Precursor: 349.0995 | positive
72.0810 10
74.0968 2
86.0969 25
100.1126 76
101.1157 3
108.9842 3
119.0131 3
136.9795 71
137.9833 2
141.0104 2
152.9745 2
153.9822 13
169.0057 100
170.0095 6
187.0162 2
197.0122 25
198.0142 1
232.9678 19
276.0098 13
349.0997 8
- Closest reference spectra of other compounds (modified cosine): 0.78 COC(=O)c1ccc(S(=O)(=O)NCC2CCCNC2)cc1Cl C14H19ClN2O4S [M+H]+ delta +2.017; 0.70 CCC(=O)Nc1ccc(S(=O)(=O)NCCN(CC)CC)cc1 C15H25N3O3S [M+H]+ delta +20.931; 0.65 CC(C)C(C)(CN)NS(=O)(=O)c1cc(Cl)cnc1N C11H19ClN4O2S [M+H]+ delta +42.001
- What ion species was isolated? [M+H]+
- Neutral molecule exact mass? 348.0911
- Formula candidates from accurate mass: C8H16F3N6O4P (-0.1 ppm), C19H18ClFO3 (-1.8 ppm), C14H21ClN2O4S (+3.4 ppm), C10H17N6O6P (-7.2 ppm); 111 CHNOPSFCl formulas within 10 ppm
- State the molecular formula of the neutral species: C14H21ClN2O4S
- Structural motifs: ester; methoxy; tertiary amine; sulfonamide; benzene ring; aryl chloride
- Putative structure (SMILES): CCN(CC)CCNS(=O)(=O)c1ccc(C(=O)OC)c(Cl)c1
- Which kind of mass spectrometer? Bruker timsTOF Pro 2
- Energy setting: 40 eV
- CCS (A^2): 182.4
